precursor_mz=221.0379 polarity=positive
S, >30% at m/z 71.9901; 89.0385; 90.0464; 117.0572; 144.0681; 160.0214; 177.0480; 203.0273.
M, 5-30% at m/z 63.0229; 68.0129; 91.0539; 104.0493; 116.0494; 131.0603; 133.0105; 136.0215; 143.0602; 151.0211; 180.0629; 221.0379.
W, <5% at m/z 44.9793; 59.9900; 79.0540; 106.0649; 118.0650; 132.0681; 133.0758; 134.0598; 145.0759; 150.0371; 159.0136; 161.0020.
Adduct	[M+H]+
Formula	C10H8N2O2S
Precursor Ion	C10H9N2O2S+
Fragments	203.0273 C10H7N2OS+, 177.0480 C9H9N2S+, 160.0214 C9H6NS+
Neutral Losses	H2O (water) to 203.0273; CO2 (carbon dioxide) to 177.0480
Smiles	Nc1c(-c2ccccc2)nsc1C(=O)O
Instrument	Orbitrap ID-X, MSn scans merged into one pseudo-MS2
Collision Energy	merged NCE 20/30/40/60
